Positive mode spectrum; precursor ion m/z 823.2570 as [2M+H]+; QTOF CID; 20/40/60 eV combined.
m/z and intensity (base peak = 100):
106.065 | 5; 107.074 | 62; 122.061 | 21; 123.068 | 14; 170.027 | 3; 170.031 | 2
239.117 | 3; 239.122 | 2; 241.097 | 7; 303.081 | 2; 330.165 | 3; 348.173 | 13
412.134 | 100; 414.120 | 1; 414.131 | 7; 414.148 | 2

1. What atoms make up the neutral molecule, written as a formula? C21H21N3O4S
2. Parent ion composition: C42H43N6O8S2+
3. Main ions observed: 241.097 C14H13N2O2+, 170.027 C7H8NO2S+, 107.074 C7H9N+, 106.065 C7H8N+
4. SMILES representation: O=S(=O)(Nc1cccc(C)c1)c1cc(NC(=O)c2cc(C3CC3)on2)ccc1C
